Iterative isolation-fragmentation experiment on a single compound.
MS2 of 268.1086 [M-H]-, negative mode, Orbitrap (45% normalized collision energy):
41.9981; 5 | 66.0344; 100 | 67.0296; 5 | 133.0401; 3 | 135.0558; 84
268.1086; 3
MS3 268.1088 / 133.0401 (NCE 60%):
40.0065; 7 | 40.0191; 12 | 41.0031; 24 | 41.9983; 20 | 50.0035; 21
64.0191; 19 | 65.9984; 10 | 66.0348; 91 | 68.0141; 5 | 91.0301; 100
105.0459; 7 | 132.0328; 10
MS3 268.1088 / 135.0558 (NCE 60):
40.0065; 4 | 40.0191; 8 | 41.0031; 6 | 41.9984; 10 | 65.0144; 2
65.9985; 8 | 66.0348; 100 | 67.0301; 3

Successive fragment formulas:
C15H14N3O2-, minus C8H9NO gives C7H5N2O-
C15H14N3O2-, minus C8H7NO gives C7H7N2O-
1. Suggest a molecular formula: C15H15N3O2
2. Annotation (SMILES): O=C(NCc1ccccc1)c1cc(=O)[nH]c(C2CC2)n1
